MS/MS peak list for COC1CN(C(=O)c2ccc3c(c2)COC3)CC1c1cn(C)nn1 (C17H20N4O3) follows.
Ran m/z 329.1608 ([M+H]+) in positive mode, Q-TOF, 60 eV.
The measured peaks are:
91.055:100.0 [C7H7+] 119.049:45.0 [C8H7O+] 147.045:8.3 [C9H7O2+] 65.038:6.0 [C5H5+] 90.047:3.4 [C7H6+] 89.038:2.9 [C7H5+]
